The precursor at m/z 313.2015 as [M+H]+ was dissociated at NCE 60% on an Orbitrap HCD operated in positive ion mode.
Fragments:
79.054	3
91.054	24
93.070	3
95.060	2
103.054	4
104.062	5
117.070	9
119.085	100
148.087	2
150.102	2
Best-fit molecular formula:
C18H24N4O
Proposed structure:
CCc1cccc(CNC2CCC(=O)NC2c2cnn(C)c2)c1
